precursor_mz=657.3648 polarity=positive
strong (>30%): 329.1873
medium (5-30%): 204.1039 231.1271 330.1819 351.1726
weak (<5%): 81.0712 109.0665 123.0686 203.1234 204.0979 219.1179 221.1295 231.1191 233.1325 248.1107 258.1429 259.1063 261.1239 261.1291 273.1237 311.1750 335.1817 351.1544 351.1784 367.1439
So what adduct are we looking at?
[2M+H]+
What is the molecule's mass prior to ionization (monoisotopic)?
328.1787
Empirical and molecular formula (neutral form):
C19H24N2O3
What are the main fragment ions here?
329.1873 C19H25N2O3+; 311.1750 C19H23N2O2+; 204.1039 C12H14NO2+
Functional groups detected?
amide; lactam; benzene ring
Compound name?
N-{2-methyl-4-[(1-methyl-2-oxopyrrolidin-3-yl)oxy]phenyl}-[1,1'-bi(cyclopropane)]-2-carboxamide
Q: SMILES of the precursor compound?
C1(Oc2ccc(NC(=O)C3CC3C3CC3)c(C)c2)CCN(C)C1=O
MS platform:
Bruker timsTOF Pro 2
Energy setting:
40 eV
Collision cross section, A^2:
259.2
